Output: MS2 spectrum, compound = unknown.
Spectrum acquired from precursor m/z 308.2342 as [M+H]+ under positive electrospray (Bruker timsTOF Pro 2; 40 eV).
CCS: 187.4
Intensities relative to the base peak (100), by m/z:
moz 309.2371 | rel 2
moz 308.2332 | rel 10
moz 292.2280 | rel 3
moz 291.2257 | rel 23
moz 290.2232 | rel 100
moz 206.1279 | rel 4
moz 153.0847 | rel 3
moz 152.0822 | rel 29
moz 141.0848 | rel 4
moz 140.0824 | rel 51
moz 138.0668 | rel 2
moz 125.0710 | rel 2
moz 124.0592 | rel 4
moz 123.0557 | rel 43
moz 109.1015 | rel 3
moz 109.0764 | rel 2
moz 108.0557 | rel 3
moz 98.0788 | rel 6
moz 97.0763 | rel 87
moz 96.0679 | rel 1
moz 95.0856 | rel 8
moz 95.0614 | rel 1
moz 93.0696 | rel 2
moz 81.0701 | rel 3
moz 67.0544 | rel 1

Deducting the [M+H]+ adduct from the precursor gives 308.2342 - 1.0073 = 307.2269 Da.
The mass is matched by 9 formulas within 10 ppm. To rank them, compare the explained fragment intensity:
C17H29N3O2 +3.1 ppm, 87%
C10H26FN9O +8.1 ppm, 28%
C12H27F2N7 -8.7 ppm, 27%
Of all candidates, C17H29N3O2 explains the product ions best (+3.1 ppm, RDBE 5).
MS2 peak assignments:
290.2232 C17H28N3O+, loss of water (H2O)
206.1279 C11H16N3O+, loss of C6H14O
152.0822 C7H10N3O+, loss of C10H20O
140.0824 C6H10N3O+, loss of C11H20O
123.0557 C6H7N2O+, loss of C11H23NO
97.0763 C5H9N2+, loss of C12H21NO2
95.0856 C7H11+, loss of C10H19N3O2
Candidate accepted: Cc1cc(C(=O)NCC2(O)CCC(C(C)(C)C)CC2)n(C)n1, C17H29N3O2.
